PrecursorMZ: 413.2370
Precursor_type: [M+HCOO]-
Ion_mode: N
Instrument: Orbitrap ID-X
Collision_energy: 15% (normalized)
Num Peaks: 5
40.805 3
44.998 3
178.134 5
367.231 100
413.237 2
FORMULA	C19H30F2N4O
NEUTRAL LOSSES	CH2O2 (formic acid from the adduct) to 367.231
SMILES	Cc1cn(C2CCCCC2)nc1NC(=O)NC(C)C1CCC(F)(F)CC1
